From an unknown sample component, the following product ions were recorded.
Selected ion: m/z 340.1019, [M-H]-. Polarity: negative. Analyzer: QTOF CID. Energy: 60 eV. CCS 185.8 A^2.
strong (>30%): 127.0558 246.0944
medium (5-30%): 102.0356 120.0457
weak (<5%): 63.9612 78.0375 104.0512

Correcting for [M-H]-, the parent compound comes out at 340.1019 + 1.0073 = 341.1092 Da.
Of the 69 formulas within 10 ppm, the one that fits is C19H19NO3S (+1.8 ppm, RDBE 11).
Annotated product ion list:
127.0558 C10H7-, loss of C9H11NO3S
102.0356 C7H4N-, loss of C12H14O3S
Assigned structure O=S(=O)(CCO)c1ccc(NCc2cccc3ccccc23)cc1; molecular formula C19H19NO3S.
